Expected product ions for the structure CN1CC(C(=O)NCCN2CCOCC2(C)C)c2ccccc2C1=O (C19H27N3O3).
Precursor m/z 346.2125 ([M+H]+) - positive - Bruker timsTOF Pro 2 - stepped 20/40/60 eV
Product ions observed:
89.039 (6, C7H5+), 116.107 (2, C6H14NO+), 117.034 (4, C8H5O+), 131.050 (3, C9H7O+), 132.045 (3, C8H6NO+), 142.123 (4, C8H16NO+), 144.044 (2, C9H6NO+), 145.029 (14, C9H5O2+), 160.076 (6, C10H10NO+), 188.071 (100, C11H10NO2+), 231.113 (7, C13H15N2O2+), 274.156 (2, C15H20N3O2+), 303.171 (7, C17H23N2O3+), 346.213 (87, C19H28N3O3+)
Ion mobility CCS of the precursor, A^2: 175.6
